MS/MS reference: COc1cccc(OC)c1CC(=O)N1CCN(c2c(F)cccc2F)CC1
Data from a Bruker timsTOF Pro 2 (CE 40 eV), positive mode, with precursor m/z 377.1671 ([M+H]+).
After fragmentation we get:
30-100%: 199.1049, 156.0624, 151.0759
5-30%: 123.0809, 121.0649, 93.0699, 91.0542
0-5%: 77.0385
Collision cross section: 184.8
